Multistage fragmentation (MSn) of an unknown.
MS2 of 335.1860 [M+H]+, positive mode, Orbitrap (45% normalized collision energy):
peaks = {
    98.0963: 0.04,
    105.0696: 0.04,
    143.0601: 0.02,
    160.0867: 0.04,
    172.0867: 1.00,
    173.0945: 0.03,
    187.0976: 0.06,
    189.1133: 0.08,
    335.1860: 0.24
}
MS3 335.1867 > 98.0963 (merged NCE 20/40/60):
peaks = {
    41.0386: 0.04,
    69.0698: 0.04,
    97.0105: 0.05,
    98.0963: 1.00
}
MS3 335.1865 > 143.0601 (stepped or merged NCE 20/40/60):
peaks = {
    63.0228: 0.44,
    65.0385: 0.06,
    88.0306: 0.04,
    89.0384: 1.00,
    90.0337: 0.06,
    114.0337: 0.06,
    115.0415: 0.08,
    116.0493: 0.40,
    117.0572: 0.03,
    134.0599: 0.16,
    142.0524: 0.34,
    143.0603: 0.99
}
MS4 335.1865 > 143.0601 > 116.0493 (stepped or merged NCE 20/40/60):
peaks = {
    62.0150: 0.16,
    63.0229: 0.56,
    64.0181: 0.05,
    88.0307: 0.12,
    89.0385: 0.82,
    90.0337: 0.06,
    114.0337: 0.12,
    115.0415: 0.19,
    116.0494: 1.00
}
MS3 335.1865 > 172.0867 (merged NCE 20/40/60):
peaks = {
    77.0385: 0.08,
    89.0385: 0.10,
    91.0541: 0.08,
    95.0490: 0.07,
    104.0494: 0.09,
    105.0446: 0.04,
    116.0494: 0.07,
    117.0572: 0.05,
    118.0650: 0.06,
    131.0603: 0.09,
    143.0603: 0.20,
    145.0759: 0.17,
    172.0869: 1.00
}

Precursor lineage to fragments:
C20H23N4O+ -(C11H16N2O)-> C9H7N2+ -(CHN)-> C8H6N+
C20H23N4O+ -(C10H13NO)-> C10H10N3+
Q: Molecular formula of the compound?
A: C20H22N4O
Q: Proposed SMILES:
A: Cc1ccccc1CCC(=O)NCc1ccc(-c2cnn(C)c2)nc1
